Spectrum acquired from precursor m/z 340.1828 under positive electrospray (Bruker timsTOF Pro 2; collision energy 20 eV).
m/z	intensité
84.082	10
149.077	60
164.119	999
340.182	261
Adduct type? [M+H]+
Formula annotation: C20H22FN3O
Functional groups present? amide; benzene ring; piperidine; pyrimidine; aryl fluoride
Deduced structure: O=C(C1CC(c2ccc(F)cc2)C1)N1CCCCC1c1ncccn1
